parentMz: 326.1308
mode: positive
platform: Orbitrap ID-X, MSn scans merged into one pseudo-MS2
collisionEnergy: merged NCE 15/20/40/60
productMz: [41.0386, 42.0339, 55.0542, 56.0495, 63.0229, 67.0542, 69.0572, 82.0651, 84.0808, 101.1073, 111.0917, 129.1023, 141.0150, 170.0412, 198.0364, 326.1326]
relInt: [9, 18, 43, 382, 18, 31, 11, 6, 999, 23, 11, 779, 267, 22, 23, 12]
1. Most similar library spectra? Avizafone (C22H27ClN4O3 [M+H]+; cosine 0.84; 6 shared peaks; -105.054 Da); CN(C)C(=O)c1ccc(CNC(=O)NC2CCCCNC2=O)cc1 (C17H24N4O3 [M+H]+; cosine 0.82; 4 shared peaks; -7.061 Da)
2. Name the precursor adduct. [M+H]+
3. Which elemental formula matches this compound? C15H17F2N3O3
4. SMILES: O=C(CNC(=O)c1ccc(F)c(F)c1)NC1CCCCNC1=O
